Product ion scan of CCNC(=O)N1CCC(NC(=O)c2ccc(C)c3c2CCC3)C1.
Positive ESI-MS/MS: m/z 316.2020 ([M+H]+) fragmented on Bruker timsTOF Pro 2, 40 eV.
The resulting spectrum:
[159.081, 100](C11H11O+) [131.086, 34](C10H11+) [91.055, 9](C7H7+) [271.145, 5](C16H19N2O2+) [116.062, 5](C9H8+) [129.071, 3](C10H9+) [158.097, 3](C11H12N+) [115.055, 2](C9H7+)
